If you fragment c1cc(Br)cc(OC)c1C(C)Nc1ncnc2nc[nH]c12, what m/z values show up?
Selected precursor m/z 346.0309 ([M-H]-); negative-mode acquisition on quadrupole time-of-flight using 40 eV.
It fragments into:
m/e,Relative intensity %,Ion
78.919,15,Br-
106.029,4,
117.021,4,C5HN4-
132.032,26,C5H2N5-
133.040,100,
148.063,12,C6H6N5-
160.063,12,C7H6N5-
219.054,2,
234.078,6,C13H8N5-
298.981,5,
314.005,10,C13H9BrN5-
315.985,20,C12H7BrN5O-
CCS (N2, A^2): 174.1
